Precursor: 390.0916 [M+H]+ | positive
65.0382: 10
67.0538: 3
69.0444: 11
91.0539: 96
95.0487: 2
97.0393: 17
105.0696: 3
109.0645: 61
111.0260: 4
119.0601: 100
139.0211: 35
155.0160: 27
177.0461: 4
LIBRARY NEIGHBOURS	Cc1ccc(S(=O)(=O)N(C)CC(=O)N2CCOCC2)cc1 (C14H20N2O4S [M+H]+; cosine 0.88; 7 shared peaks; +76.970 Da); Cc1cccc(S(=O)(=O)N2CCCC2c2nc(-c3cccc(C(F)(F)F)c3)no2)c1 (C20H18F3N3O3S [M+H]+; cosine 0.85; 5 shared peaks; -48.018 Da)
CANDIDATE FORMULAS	C18H16FN3O4S (-0.6 ppm), C16H18F2NO6P (+0.9 ppm), C11H13F2N9O3S (+3.4 ppm); 87 CHNOPSFCl formulas within 5 ppm
FORMULA	C18H16FN3O4S
PRECURSOR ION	C18H17FN3O4S+
FRAGMENTS	155.0160 C7H7O2S+; 139.0211 C7H7OS+; 97.0393 C4H5N2O+; 91.0539 C7H7+; 69.0444 C3H5N2+
SMILES	Cc1ccc(S(=O)(=O)n2ccn(CC(=O)Nc3cccc(F)c3)c2=O)cc1
INSTRUMENT	Orbitrap ID-X
COLLISION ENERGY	60% (normalized)
